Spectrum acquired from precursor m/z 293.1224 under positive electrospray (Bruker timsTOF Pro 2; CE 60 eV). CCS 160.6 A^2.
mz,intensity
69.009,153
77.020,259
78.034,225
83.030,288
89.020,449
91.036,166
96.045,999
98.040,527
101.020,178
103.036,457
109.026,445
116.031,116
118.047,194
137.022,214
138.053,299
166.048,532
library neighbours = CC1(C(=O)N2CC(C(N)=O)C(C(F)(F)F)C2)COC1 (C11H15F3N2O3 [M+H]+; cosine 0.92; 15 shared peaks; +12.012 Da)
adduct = [M+H]+
candidate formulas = C11H15F3N4O2 (+1.4 ppm), C13H21FO4S (+2.3 ppm), C12H20O8 (-2.4 ppm), C13H16N4O4 (-7.0 ppm), C13H18F2O5 (+9.9 ppm); 28 CHNOPSFCl formulas within 10 ppm
formula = C11H15F3N4O2
fragments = 166.048 C6H7F3NO+; 138.053 C5H7F3N+; 109.026 C4H4F3+; 103.036 C5H5F2+; 96.045 C5H6NO+; 89.020 C4H3F2+; 78.034 C5H4N+; 77.020 C3H3F2+
groups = amide; pyrrolidine; trifluoromethyl
smiles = CC(C)c1noc(N2CC(C(N)=O)C(C(F)(F)F)C2)n1
